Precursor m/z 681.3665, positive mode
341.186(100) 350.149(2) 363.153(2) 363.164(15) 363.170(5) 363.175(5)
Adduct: [2M+H]+
Formula: C20H24N2O3
Precursor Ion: C40H49N4O6+
Fragments: 341.186 C20H25N2O3+
Instrument: Bruker timsTOF Pro 2
Collision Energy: 20 eV
Ccs: 258.7
